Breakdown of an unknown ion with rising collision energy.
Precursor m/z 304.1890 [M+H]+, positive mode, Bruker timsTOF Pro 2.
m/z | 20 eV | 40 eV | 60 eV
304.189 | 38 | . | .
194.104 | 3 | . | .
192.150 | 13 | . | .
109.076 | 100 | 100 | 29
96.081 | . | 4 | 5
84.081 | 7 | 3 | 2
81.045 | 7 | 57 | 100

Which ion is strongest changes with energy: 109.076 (C6H9N2+) at the low end, 81.045 (C4H5N2+) at the high end.
Question: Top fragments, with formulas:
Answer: 192.150 C11H18N3+; 109.076 C6H9N2+; 81.045 C4H5N2+
Question: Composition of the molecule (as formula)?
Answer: C14H21N7O
Question: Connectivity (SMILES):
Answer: c1(CN2CCCC(n3cnc(C(N)=O)n3)C2)ccnn1CC
Question: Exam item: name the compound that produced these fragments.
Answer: 1-{1-[(1-ethyl-1H-pyrazol-5-yl)methyl]piperidin-3-yl}-1H-1,2,4-triazole-3-carboxamide
